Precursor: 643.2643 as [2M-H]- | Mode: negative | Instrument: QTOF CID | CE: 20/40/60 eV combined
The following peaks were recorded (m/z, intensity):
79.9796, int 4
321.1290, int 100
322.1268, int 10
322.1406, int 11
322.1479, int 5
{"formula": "C16H22N2O3S", "smiles": "Cc1ccccc1C1CC1C(=O)N1CCCC(S(N)(=O)=O)C1"}
